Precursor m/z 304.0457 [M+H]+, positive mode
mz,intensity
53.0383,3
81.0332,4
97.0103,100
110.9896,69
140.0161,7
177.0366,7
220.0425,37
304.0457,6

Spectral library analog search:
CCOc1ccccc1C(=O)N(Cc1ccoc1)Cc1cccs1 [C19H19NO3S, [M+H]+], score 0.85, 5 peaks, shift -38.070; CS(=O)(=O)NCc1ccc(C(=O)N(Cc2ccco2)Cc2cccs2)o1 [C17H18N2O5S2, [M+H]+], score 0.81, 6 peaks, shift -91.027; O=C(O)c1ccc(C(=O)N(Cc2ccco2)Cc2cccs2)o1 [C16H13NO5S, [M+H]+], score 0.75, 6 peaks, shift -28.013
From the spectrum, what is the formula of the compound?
C15H13NO2S2
Which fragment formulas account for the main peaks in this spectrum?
220.0425 C11H10NO2S+, 110.9896 C5H3OS+, 97.0103 C5H5S+
Substructures:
amide; furan; thiophene
Suggested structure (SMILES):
O=C(c1ccsc1)N(Cc1ccoc1)Cc1cccs1
Instrument:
Orbitrap ID-X
CE:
stepped or merged NCE 15/20/60
